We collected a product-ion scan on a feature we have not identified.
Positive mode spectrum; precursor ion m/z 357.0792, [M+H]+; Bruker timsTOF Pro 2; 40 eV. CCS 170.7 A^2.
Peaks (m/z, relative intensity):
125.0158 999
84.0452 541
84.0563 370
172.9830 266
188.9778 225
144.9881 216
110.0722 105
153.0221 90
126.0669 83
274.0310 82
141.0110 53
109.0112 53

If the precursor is [M+H]+, then M = 357.0792 - 1.0073 = 356.0719 Da.
Within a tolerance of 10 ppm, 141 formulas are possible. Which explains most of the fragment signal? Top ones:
C9H12ClF3N8O2 -1.3 ppm, 100%
C9H14F2N6O5S +1.3 ppm, 100%
C12H16N6O3S2 -1.7 ppm, 100%
C14H17ClN4O3S +2.6 ppm, 100%
C14H17ClN4O3S and C12H16N6O3S2 explain the fragments about equally well. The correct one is C14H17ClN4O3S (+2.6 ppm, RDBE 8).
Top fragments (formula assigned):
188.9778 C7H6ClO2S+, loss of C7H12N4O
172.9830 C7H6ClOS+, loss of C7H12N4O2
144.9881 C6H6ClS+, loss of C8H12N4O3
125.0158 C7H6Cl+, loss of C7H12N4O3S; chlorobenzyl
110.0722 C5H8N3+, loss of C9H10ClNO3S
84.0563 C3H6N3+, loss of C11H12ClNO3S
84.0452 C4H6NO+, loss of C10H12ClN3O2S
Candidate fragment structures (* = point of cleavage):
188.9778 *S(=O)(=O)c1c(C)cccc1Cl
125.0158 *c1c(C)cccc1Cl
110.0722 *CC(*)c1ncnn1C
84.0563 *c1ncnn1C
Which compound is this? 4-(2-chloro-6-methylbenzenesulfonyl)-3-(1-methyl-1H-1,2,4-triazol-5-yl)morpholine, C14H17ClN4O3S, SMILES N1(S(=O)(=O)c2c(C)cccc2Cl)CCOCC1c1ncnn1C.
Stereochemistry: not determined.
